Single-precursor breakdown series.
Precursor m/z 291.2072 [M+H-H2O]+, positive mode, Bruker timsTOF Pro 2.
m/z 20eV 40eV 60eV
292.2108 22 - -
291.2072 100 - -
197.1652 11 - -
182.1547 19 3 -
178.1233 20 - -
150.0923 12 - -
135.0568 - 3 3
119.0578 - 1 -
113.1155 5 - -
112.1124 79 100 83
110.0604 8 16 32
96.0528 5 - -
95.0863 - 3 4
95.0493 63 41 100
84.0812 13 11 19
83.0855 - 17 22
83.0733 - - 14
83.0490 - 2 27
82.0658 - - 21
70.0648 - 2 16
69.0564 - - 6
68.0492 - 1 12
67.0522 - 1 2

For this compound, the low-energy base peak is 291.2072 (C17H27N2O2+) and the high-energy base peak is 95.0493 (C6H7O+).
Label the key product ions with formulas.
197.1652 C11H21N2O+; 182.1547 C11H20NO+; 178.1233 C11H16NO+; 150.0923 C9H12NO+; 112.1124 C7H14N+; 110.0604 C6H8NO+; 95.0493 C6H7O+; 84.0812 C5H10N+
Based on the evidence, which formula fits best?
C17H28N2O3
Assigned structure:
CCC1CN(C(=O)C(C)C)CCC1NCc1ccc(CO)o1
Identified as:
1-[3-ethyl-4-({[5-(hydroxymethyl)furan-2-yl]methyl}amino)piperidin-1-yl]-2-methylpropan-1-one
